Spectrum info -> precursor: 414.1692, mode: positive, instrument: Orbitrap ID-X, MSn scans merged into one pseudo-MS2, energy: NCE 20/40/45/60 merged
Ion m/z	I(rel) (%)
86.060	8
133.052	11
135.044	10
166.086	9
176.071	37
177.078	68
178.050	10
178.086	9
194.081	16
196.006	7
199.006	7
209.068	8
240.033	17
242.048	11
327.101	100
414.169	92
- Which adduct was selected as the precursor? [M+H]+
- Give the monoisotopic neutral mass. 413.1621
- Which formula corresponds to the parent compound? C18H27N3O6S
- What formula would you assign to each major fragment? 327.101 C14H19N2O5S+, 242.048 C10H12NO4S+, 240.033 C10H10NO4S+, 178.086 C10H12NO2+, 177.078 C10H11NO2+, 176.071 C10H10NO2+, 135.044 C8H7O2+, 133.052 C8H7NO+
- Enter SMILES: COc1ccc(S(=O)(=O)N2CCOCC2)cc1C(=O)NCCN1CCOCC1
- Compound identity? 2-methoxy-N-[2-(4-morpholinyl)ethyl]-5-(4-morpholinylsulfonyl)benzamide
